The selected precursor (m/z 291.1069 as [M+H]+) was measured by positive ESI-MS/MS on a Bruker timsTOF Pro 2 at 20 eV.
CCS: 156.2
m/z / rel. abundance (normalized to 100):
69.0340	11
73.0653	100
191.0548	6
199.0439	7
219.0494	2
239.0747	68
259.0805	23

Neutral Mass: 290.0991
Precursor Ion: C11H14F3N4O2+
Fragments: 259.0805 C10H10F3N4O+; 191.0548 C6H6F3N4+; 73.0653 C4H9O+
Neutral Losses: CH4O (methanol) to 259.0805
Formula: C11H13F3N4O2
Rdbe: 6
Groups: methoxy, pyrazole, trifluoromethyl
Smiles: COC(C)(C)c1nc(-c2cn(C)nc2C(F)(F)F)no1
